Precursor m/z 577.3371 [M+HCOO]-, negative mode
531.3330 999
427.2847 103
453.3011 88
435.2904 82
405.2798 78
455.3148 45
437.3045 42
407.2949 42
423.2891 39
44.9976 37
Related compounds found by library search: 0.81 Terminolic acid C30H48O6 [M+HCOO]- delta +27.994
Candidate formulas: C22H47F3N6O3S (+1.2 ppm), C31H48O7 (-2.1 ppm), C27H50ClFN4OS (+2.1 ppm); 70 CHNOPSFCl formulas within 5 ppm
What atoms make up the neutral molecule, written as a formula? C31H48O7
Neutral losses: CH2O2 (formic acid from the adduct) to 531.3330
RDBE: 8
Compound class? Lipids and lipid-like molecules / Prenol lipids
Functional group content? carboxylic acid, ester, alcohol, methoxy
Give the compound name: Phytolaccagenin
Please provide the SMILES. COC(=O)C1(C)CCC2(C(=O)O)CCC3(C)C(=CCC4C5(C)CC(O)C(O)C(C)(CO)C5CCC43C)C2C1
It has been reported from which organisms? Phytolacca dodecandra, Phytolacca acinosa, Phytolacca octandra, Phytolacca icosandra, among others
Instrument: Orbitrap ID-X
Collision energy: NCE 60
